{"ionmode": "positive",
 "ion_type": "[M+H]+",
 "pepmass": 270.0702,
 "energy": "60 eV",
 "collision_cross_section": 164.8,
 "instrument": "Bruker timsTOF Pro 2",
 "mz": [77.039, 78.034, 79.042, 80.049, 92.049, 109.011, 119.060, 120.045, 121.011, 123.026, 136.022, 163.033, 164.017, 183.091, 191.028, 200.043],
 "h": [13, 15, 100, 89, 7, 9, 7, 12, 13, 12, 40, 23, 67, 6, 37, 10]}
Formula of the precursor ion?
C14H12N3OS+
Loss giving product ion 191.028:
C5H5N
Neutral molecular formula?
C14H11N3OS
How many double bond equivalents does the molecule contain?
11
SMILES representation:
Cc1ccc2nc(NC(=O)c3ccncc3)sc2c1
